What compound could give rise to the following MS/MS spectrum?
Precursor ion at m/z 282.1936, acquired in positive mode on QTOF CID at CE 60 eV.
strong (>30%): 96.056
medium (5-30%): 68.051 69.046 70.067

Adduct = [M+H]+
Neutral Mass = 281.1852
Precursor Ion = C13H24N5O2+
Fragments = 96.056 C4H6N3+, 70.067 C4H8N+, 69.046 C3H5N2+
Diagnostic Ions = 70.067 = pyrrolinium (proline/pyrrolidine immonium)
Formula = C13H23N5O2
Rdbe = 5
Groups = urea; pyrrolidine
Smiles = CC(C)COC1CCN(C(=O)NCc2ncn(C)n2)C1
